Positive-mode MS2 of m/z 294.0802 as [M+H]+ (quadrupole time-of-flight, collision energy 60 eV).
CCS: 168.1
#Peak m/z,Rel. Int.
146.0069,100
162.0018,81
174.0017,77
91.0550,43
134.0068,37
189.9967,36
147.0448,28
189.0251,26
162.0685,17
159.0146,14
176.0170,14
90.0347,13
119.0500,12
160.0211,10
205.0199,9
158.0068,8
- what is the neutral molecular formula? C14H15NO4S
- Structure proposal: C(=O)(OCC)c1nc(-c2ccc(OC)c(OC)c2)cs1
